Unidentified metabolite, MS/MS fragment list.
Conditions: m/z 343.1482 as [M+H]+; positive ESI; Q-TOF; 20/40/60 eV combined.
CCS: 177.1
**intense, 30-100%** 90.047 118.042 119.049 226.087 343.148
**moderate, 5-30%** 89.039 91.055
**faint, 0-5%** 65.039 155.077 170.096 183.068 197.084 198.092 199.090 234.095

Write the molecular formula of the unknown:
C19H22N2O2S
What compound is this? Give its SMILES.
c1cc(OCc2cccc(C(=O)N3CCCSCC3)c2)cnc1C
